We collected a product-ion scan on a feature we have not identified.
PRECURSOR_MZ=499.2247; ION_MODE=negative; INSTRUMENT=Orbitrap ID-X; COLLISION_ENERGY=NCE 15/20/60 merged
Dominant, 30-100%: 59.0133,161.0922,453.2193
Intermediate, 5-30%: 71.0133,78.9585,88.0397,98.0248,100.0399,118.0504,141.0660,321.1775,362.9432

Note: [M+HCOO]- assumed; M = 499.2247 - 44.9982 = 454.2265 Da.
Within 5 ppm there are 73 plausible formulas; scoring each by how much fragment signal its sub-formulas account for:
C19H31FN8O2S -2.1 ppm, 94%
C17H34N4O10 -2.2 ppm, 94%
C13H30F4N8O5 -2.3 ppm, 87%
C19H37ClFN4O3P -2.4 ppm, 93%
C21H34F4N2O2S -2.7 ppm, 94%
Rather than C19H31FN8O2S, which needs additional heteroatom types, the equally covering C17H34N4O10 is selected (-2.2 ppm, RDBE 3).
Fragment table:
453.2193 C17H33N4O10-, loss of formic acid from the adduct (CH2O2)
321.1775 C12H25N4O6-, loss of C6H10O6
161.0922 C6H13N2O3-, loss of C12H22N2O9
100.0399 C4H6NO2-, loss of C14H29N3O10
59.0133 C2H3O2-, loss of C16H32N4O10; acetate or sugar cross-ring ion
What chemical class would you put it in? Organooxygen compounds / Carbohydrates and carbohydrate conjugates
What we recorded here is ribostamycin, with formula C17H34N4O10 and SMILES NCC1OC(OC2C(N)CC(N)C(O)C2OC2OC(CO)C(O)C2O)C(N)C(O)C1O.
Mirror-image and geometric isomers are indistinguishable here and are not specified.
